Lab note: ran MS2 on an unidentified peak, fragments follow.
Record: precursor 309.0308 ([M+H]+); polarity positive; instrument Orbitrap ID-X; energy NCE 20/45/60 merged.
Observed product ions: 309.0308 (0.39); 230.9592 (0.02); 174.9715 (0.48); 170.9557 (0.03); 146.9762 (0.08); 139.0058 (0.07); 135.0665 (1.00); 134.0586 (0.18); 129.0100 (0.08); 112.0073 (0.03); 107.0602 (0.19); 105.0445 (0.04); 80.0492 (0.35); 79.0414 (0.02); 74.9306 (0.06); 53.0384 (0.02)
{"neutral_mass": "308.0232", "fragments": "174.9715 C7H5Cl2O+; 146.9762 C6H5Cl2+; 135.0665 C6H7N4+; 134.0586 C6H6N4+; 129.0100 C6H6ClO+", "formula": "C13H10Cl2N4O", "groups": "phenol; aniline nitrogen; benzene ring; aryl chloride", "smiles": "N(Cc1cc(Cl)cc(Cl)c1O)c1ccc2n[nH]nc2c1"}
